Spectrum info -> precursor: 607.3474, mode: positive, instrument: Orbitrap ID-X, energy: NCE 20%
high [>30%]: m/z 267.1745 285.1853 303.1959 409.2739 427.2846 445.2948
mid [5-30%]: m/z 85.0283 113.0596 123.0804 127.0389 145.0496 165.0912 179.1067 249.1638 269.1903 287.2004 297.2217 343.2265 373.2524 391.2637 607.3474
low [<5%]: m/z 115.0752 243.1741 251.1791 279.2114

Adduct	[M+H]+
Formula	C33H50O10
Smiles	C=C(CCC1=C(C)C2C(CC3C4CC=C5CC(O)CC(O)C5(C)C4C(O)CC32C)O1)COC1OC(CO)C(O)C(O)C1O
Name	(1beta,3beta,9xi,11alpha,14xi)-1,3,11-Trihydroxyfurosta-5,20(22),25-trien-27-yl beta-D-glucopyranoside
